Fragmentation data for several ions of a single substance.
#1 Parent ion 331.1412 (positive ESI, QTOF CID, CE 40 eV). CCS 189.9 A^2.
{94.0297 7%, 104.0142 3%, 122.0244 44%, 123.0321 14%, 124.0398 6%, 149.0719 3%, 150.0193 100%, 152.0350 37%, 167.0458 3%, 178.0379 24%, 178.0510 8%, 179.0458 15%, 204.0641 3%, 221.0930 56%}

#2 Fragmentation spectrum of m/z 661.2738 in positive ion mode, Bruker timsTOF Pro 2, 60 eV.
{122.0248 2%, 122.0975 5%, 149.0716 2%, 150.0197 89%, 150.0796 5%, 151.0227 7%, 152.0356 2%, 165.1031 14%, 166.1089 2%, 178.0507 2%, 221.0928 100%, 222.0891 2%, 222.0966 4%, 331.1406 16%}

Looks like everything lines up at 330.1339 from 331.1412 as [M+H]+, 330.1333 from 661.2738 as [2M+H]+ neutral.
Q: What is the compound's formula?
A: C16H18N4O4
Q: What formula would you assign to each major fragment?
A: from the [2M+H]+ precursor, 331.1406 C16H19N4O4+, 221.0928 C11H13N2O3+, 165.1031 C9H13N2O+, 150.0197 C7H4NO3+
Q: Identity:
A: 5-{[1-(3-cyclopropyl-1,2,4-oxadiazol-5-yl)-2-methylpropyl]carbamoyl}pyridine-3-carboxylic acid
Q: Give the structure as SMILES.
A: CC(C)C(NC(=O)c1cncc(C(=O)O)c1)c1nc(C2CC2)no1
